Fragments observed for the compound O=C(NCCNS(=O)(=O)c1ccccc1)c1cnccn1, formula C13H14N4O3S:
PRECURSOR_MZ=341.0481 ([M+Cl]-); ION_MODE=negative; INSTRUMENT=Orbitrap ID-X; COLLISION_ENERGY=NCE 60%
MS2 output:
156.012,100
92.050,22
41.998,7 CNO-
122.035,4
